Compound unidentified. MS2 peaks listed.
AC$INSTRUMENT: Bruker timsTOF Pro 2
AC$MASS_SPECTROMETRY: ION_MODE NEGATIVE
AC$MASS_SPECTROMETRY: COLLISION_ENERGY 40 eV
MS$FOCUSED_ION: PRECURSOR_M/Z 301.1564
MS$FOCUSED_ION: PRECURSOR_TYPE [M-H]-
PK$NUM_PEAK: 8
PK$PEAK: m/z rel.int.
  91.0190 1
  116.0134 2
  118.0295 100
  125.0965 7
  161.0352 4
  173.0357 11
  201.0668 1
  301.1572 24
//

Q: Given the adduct [M-H]-, what is the neutral mass? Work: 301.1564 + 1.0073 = 302.1637 Da.
Exam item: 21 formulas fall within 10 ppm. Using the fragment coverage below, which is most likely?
C10H22N8OS -0.2 ppm, 98%
C17H22N2O3 +2.1 ppm, 100%
C15H19FN6 -6.1 ppm, 86%
Result: C17H22N2O3 (+2.1 ppm, RDBE 8). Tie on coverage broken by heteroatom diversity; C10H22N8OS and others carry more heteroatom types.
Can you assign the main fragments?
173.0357 C9H5N2O2-, loss of C8H16O
161.0352 C8H5N2O2-, loss of C9H16O
125.0965 C8H13O-, loss of C9H8N2O2
118.0295 C7H4NO-, loss of C10H17NO2
Candidate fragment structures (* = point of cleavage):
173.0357 *CNC(=O)c1cc(O)cc(C#N)c1
161.0352 *NC(=O)c1cc(O)cc(C#N)c1
125.0965 *C(CO)C1CCCCC1
118.0295 *c1cc(O)cc(C#N)c1
Answer: 3-cyano-N-(2-cyclohexyl-3-hydroxypropyl)-5-hydroxybenzamide; C17H22N2O3; N#Cc1cc(O)cc(C(=O)NCC(CO)C2CCCCC2)c1
